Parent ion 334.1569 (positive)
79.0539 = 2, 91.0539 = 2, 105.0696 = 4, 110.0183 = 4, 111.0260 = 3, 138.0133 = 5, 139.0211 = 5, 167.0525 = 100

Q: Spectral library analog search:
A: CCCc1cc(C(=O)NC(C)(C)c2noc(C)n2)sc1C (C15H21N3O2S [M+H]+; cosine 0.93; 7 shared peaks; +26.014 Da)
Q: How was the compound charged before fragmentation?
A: [M+H]+
Q: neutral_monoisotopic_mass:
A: 333.1511
Q: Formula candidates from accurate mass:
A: C15H22F3N3S (+2.9 ppm), C17H23N3O2S (-4.4 ppm), C8H25FN7O2PS (-4.8 ppm); 24 CHNOPSFCl formulas within 5 ppm
Q: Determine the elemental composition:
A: C17H23N3O2S
Q: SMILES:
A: n1oc(C2CCCN(C(=O)c3cc(CCC)c(C)s3)C2)nc1C
Q: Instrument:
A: Orbitrap ID-X
Q: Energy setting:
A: 60% (normalized)
